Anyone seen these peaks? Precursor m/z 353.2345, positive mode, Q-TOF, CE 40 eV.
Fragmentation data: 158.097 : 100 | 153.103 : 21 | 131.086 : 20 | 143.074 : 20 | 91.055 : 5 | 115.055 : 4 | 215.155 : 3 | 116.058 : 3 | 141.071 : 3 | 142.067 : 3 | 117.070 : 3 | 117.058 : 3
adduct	[M+H]+
formula	C21H28N4O
groups	tertiary amine, nitrile, benzene ring, piperidine
smiles	CCc1nnc(C2CCCN(Cc3ccccc3C(C)(C)C#N)C2C)o1
